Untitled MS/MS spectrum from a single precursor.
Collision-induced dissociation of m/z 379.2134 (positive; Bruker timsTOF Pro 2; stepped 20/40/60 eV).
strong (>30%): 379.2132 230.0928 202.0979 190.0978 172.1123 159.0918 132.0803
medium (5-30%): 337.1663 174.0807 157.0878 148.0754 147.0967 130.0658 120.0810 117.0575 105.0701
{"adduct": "[M+H]+", "precursor_ion": "C22H27N4O2+", "formula": "C22H26N4O2", "groups": "amide, benzene ring", "smiles": "Cc1ccc(C)c(-n2cnc(=O)n2CC(=O)Nc2c(C)cccc2C(C)C)c1"}
